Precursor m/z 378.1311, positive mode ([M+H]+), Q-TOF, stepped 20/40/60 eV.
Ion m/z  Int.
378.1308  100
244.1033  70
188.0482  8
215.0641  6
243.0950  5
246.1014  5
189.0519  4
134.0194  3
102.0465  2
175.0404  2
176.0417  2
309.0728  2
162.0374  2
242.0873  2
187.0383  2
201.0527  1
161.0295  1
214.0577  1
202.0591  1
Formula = C18H23N3O2S2
Groups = aniline nitrogen; sulfonamide; benzene ring; piperidine; pyrrolidine; thiazole
Smiles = O=S(=O)(c1ccc(-c2csc(N3CCCCC3)n2)cc1)N1CCCC1
Name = 1-{4-[4-(pyrrolidine-1-sulfonyl)phenyl]-1,3-thiazol-2-yl}piperidine
